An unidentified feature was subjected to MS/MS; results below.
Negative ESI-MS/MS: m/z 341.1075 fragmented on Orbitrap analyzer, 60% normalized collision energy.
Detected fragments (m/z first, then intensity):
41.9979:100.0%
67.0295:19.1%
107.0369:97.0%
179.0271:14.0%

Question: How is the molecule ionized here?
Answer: [M-H]-
Question: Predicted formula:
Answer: C17H18N4O2S
Question: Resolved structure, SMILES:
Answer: COc1ccccc1NC(=O)NCC(c1cccs1)n1cccn1
